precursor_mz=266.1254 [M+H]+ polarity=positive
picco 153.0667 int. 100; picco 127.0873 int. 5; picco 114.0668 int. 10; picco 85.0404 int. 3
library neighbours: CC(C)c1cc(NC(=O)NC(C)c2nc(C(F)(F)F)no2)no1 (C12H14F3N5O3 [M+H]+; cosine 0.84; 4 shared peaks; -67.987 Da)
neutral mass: 265.1175
formula: C11H15N5O3
smiles: Cc1noc(CNC(=O)Nc2cc(C(C)C)on2)n1
instrument: Bruker timsTOF Pro 2
collision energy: 20 eV
ccs: 161.9
